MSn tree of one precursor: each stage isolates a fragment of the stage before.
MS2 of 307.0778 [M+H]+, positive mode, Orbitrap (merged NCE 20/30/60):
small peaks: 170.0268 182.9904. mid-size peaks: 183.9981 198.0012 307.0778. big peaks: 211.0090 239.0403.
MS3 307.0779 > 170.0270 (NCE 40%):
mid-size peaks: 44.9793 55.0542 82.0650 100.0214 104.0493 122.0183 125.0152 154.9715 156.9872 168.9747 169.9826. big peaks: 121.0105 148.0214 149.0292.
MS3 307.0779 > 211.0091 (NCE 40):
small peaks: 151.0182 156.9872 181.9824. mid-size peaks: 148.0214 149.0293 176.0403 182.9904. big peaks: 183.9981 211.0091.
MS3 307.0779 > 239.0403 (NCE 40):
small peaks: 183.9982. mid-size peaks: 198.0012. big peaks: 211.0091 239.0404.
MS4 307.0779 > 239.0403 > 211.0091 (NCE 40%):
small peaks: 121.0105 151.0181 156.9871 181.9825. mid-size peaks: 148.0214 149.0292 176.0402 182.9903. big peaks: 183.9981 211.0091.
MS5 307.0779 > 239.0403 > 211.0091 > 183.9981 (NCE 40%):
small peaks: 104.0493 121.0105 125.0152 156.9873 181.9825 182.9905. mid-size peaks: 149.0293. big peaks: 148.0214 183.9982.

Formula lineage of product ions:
C14H16ClN4S+ -(C5H8N2)-> C9H8ClN2S+
C14H16ClN4S+ -(C3H4N2)-> C11H12ClN2S+ -(C2H4)-> C9H8ClN2S+ -(CHN)-> C8H7ClNS+
Neutral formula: C14H15ClN4S
Any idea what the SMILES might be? Cc1cc(Cl)cc2sc(NCCCn3ccnc3)nc12
